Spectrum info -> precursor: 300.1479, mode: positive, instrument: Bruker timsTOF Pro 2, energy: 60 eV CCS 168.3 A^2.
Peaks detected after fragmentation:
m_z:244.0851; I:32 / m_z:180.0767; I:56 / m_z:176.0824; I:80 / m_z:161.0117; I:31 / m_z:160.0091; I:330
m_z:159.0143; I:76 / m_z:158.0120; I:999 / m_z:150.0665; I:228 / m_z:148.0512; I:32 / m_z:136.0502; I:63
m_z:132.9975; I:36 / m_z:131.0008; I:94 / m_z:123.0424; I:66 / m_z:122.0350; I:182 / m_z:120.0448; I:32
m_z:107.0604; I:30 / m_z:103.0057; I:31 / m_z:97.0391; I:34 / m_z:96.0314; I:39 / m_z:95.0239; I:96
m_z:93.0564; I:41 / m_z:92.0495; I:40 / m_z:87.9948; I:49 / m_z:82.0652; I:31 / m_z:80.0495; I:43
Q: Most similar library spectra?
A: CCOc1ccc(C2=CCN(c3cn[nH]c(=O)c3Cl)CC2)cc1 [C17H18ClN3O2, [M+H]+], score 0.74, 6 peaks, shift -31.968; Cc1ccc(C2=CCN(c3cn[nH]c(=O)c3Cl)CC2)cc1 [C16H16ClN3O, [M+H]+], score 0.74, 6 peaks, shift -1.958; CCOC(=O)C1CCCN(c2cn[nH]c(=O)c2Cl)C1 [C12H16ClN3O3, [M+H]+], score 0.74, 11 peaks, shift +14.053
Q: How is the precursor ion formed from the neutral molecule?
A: [M+H]+
Q: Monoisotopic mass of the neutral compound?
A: 299.1401
Q: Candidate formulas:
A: C14H22ClN3O2 (+1.9 ppm), C13H22N3O3P (+2.5 ppm), C15H17N5O2 (+8.0 ppm); 26 CHNOPSFCl formulas within 10 ppm
Q: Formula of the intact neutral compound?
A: C14H22ClN3O2
Q: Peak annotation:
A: 158.0120 C5H5ClN3O+; 150.0665 C7H8N3O+; 131.0008 C4H4ClN2O+; 122.0350 C5H4N3O+; 95.0239 C4H3N2O+
Q: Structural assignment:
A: COC1CCN(c2cnn(C(C)(C)C)c(=O)c2Cl)CC1
Q: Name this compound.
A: 2-tert-butyl-4-chloro-5-(4-methoxypiperidin-1-yl)-2,3-dihydropyridazin-3-one
